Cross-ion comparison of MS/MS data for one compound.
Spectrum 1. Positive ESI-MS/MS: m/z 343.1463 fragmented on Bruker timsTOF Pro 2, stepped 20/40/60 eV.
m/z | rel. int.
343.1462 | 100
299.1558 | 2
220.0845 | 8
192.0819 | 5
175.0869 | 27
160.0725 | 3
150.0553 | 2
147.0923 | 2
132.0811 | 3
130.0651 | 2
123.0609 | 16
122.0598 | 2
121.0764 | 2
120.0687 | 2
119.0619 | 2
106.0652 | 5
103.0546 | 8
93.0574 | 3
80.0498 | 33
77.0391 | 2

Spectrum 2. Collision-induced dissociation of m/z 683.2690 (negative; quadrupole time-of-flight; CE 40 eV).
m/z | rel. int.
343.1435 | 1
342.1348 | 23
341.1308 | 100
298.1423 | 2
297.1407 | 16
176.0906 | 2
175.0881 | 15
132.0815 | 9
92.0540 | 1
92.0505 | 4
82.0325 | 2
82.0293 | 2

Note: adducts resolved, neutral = 342.1390 from 343.1463 as [M+H]+, 342.1381 from 683.2690 as [2M-H]-.
Question: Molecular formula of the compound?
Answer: C19H19FN2O3
Question: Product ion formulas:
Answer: from the [2M-H]- precursor, 341.1308 C19H18FN2O3-, 297.1407 C18H18FN2O-, 175.0881 C10H11N2O-, 132.0815 C9H10N-, 92.0505 C6H6N-
Question: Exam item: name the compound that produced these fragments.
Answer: 1-[2-(4-fluorophenyl)ethyl]-6-oxo-2-(pyridin-4-yl)piperidine-3-carboxylic acid
Question: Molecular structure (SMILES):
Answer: OC(=O)C1CCC(=O)N(CCc2ccc(F)cc2)C1c1ccncc1
